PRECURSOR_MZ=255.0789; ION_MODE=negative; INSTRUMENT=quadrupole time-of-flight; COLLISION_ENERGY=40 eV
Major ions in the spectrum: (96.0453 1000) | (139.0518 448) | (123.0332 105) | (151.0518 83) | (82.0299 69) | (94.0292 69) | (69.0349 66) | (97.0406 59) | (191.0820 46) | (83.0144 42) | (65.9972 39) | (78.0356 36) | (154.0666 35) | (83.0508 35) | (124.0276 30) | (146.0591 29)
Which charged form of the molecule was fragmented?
[M-H]-
Label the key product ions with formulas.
191.0820 C10H11N2O2-, 151.0518 C7H7N2O2-, 139.0518 C6H7N2O2-, 97.0406 C4H5N2O-, 96.0453 C5H6NO-, 94.0292 C5H4NO-, 82.0299 C4H4NO-, 69.0349 C4H5O-
Neutral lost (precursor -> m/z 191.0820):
CHFO2
So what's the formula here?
C11H13FN2O4
Present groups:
carboxylic acid; amide; pyrrolidine
Q: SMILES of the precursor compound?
Cc1noc(C)c1C(=O)N1CCC(F)(C(=O)O)C1
What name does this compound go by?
1-(3,5-dimethyl-1,2-oxazole-4-carbonyl)-3-fluoropyrrolidine-3-carboxylic acid
